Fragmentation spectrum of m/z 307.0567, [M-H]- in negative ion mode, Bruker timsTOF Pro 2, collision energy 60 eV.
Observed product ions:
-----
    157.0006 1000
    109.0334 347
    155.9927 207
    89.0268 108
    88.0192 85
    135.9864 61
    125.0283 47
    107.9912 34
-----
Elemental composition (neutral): C14H13FN2O3S
List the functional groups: amide, benzene ring, pyridine, aryl fluoride
Tentative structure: Cc1cc(=O)c(C(=O)Nc2ccc(S(C)=O)c(F)c2)c[nH]1
Common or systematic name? N-(3-fluoro-4-methanesulfinylphenyl)-6-methyl-4-oxo-1,4-dihydropyridine-3-carboxamide
